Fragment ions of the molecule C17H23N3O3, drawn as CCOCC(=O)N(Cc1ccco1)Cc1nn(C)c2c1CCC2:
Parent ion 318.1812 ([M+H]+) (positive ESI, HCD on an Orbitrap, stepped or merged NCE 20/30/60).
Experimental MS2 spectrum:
- s (30-100%): 81.033 [C5H5O+]; 135.091 [C8H11N2+]
- m (5-30%): 53.038 [C4H5+]; 67.054; 203.118; 215.118 [C13H15N2O+]; 236.140 [C12H18N3O2+]; 318.182 [C17H24N3O3+]
- w (0-5%): 42.034; 94.065 [C6H8N+]
